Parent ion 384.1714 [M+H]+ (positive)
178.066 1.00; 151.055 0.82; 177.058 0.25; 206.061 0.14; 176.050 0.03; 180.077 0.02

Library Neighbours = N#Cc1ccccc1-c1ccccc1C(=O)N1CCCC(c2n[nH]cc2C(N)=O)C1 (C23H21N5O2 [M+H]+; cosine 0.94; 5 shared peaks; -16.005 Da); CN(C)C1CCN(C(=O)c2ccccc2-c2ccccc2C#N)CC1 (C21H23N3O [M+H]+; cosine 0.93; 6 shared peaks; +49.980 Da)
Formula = C24H21N3O2
Groups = amide, nitrile, benzene ring
Smiles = CCC(=O)Nc1ccc(NC(=O)c2ccccc2-c2ccccc2C#N)cc1C
Instrument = Bruker timsTOF Pro 2
Collision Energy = 60 eV
Ccs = 186.5
